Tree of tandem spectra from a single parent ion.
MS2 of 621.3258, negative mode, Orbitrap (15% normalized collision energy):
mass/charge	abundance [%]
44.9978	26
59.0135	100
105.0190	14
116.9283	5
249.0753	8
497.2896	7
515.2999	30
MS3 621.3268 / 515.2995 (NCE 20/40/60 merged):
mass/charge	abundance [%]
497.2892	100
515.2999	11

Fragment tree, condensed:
C33H49O11-, minus C3H6O4 gives C30H43O7-
Adduct	[M+HCOO]-
Formula	C32H48O9
Class	Steroid lactones
Smiles	COC1CC(OC2CCC3(C)C(CCC4C3CCC3(C)C(C5=CC(=O)OC5)C(OC(C)=O)CC43O)C2)OC(C)C1O
